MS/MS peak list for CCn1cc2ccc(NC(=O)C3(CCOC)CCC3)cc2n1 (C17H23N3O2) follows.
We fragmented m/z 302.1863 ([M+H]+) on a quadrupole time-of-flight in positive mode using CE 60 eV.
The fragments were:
77.0388 [36]
79.0548 [100]
81.0705 [67]
132.0586 [39]
146.0755 [52]
172.0516 [36]
188.0824 [36]
200.0828 [38]
Ion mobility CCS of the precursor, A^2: 178.4
